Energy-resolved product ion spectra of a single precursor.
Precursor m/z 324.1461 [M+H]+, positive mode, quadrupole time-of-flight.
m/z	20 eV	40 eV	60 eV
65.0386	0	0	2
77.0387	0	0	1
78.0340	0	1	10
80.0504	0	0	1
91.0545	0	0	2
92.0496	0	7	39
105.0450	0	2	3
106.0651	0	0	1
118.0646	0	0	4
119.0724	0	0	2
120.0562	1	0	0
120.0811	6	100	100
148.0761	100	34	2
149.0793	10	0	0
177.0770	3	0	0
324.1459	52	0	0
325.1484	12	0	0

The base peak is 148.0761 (C9H10NO+) when the collision energy is low and 120.0811 (C8H10N+) when it is high.
Q: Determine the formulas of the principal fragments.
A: 148.0761 C9H10NO+, 120.0811 C8H10N+, 92.0496 C6H6N+, 78.0340 C5H4N+
Q: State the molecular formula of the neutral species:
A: C17H17N5O2
Q: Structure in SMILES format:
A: n1c(-c2ccccn2)noc1CNC(=O)CCCc1ccccn1
Q: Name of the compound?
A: 4-(pyridin-2-yl)-N-{[3-(pyridin-2-yl)-1,2,4-oxadiazol-5-yl]methyl}butanamide
